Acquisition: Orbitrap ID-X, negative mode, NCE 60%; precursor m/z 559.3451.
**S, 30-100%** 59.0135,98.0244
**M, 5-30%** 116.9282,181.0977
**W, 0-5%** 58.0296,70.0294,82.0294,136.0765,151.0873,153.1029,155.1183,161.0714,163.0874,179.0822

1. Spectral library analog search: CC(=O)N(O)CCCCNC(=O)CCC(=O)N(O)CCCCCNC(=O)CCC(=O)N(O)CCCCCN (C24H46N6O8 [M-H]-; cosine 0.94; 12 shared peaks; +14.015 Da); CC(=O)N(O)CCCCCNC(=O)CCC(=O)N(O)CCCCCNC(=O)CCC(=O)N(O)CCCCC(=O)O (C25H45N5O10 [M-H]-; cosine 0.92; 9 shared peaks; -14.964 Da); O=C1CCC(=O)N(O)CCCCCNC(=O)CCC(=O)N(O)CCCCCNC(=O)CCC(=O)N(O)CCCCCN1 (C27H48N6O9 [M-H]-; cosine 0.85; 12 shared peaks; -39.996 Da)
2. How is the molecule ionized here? [M-H]-
3. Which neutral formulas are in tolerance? C28H53ClN4O3S (-0.6 ppm), C25H48N6O8 (-1.8 ppm), C31H51F3O3S (+2.3 ppm), C34H54ClO2P (-4.7 ppm); 94 CHNOPSFCl formulas within 5 ppm
4. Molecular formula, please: C25H48N6O8
5. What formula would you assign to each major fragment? 181.0977 C9H13N2O2-; 163.0874 C9H11N2O-; 153.1029 C8H13N2O-; 136.0765 C8H10NO-; 98.0244 C4H4NO2-; 59.0135 C2H3O2-
6. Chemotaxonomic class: Carboxylic acids and derivatives / Carboxylic acid derivatives
7. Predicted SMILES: C(CC(=O)N(O)CCCCCN)C(=O)NCCCCCN(O)C(=O)CCC(=O)NCCCCCN(O)C(C)=O
8. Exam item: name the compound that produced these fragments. deferoxamine
9. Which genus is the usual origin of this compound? Streptomyces
